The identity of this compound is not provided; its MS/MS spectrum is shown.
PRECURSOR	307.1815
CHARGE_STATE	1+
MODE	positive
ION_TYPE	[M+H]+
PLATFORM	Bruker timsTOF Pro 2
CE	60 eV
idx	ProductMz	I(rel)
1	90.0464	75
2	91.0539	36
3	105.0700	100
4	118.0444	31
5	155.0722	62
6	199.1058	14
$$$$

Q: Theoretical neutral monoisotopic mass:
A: 306.1744
Q: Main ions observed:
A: 155.0722 C11H9N+, 91.0539 C7H7+, 90.0464 C7H6+
Q: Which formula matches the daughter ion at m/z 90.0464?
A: C7H6+
Q: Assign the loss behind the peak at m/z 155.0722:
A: C6H15FNO2
Q: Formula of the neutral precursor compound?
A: C17H23FN2O2
Q: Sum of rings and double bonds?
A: 7
Q: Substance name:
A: [(2S,4S)-4-fluoro-1-{4-[(pyrrolidin-1-yl)methyl]benzoyl}pyrrolidin-2-yl]methanol
Q: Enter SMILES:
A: c1cc(CN2CCCC2)ccc1C(=O)N1CC(F)CC1CO
